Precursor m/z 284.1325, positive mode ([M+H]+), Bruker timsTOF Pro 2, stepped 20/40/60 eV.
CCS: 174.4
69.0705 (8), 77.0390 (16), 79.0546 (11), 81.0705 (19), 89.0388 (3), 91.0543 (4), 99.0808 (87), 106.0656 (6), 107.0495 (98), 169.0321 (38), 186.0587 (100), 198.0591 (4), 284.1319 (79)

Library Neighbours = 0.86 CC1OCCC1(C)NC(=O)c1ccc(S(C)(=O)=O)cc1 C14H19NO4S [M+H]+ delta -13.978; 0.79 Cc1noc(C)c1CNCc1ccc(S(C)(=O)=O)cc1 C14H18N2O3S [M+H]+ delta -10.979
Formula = C14H21NO3S
Fragments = 186.0587 C8H12NO2S+, 169.0321 C8H9O2S+, 106.0656 C7H8N+, 99.0808 C6H11O+, 81.0705 C6H9+, 79.0546 C6H7+, 77.0390 C6H5+, 69.0705 C5H9+
Diagnostic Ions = 91.0543 = benzyl/tropylium, 77.0390 = phenyl
Groups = sulfone; secondary amine; benzene ring
Smiles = CC1COCCC1NCc1ccc(S(C)(=O)=O)cc1
